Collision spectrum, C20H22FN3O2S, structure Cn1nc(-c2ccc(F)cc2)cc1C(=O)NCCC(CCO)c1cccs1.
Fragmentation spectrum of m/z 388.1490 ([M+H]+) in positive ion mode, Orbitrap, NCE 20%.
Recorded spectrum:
abundant [over 30%]: 388.1485 [C20H23FN3O2S+] | less abundant [5 to 30%]: 151.0574 [C9H11S+],203.0615 [C11H8FN2O+] | low abundance [up to 5%]: 123.0262 [C7H7S+],177.0825 [C10H10FN2+],221.0719,232.0879 [C12H11FN3O+],370.1375 [C20H21FN3OS+]
